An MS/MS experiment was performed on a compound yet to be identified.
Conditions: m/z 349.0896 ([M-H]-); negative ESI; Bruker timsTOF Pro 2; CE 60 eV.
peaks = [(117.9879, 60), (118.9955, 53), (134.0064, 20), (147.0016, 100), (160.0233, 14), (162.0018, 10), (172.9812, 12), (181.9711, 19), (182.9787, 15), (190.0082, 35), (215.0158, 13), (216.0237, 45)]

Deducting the [M-H]- adduct from the precursor gives 349.0896 + 1.0073 = 350.0969 Da.
Neutral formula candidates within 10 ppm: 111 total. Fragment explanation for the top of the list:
C16H19ClN4OS +0.2 ppm, 100%
C15H19N4O2PS +0.7 ppm, 100%
C14H15FN6O2S +2.2 ppm, 100%
C13H17ClF2N4O3 +3.3 ppm, 100%
Candidates C16H19ClN4OS and C15H19N4O2PS explain the spectrum equally; C16H19ClN4OS is correct (+0.2 ppm, RDBE 9).
Product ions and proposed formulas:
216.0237 C10H6N3OS-, loss of C6H12ClN
190.0082 C8H4N3OS-, loss of C8H14ClN
181.9711 C7H3ClN2S-, loss of C9H15N2O
147.0016 C7H3N2S-, loss of C9H15ClN2O
134.0064 C7H4NS-, loss of C9H14ClN3O
Annotated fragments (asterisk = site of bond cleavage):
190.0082 *NC(=O)c1c[nH]nc1-c1ccc(*)s1
181.9711 *c1c[nH]nc1-c1ccc(Cl)s1
147.0016 *c1ccc(-c2n[nH]cc2*)s1
Confirmed: CC1CC(NC(=O)c2c[nH]nc2-c2ccc(Cl)s2)CN1C1CC1 (C16H19ClN4OS).
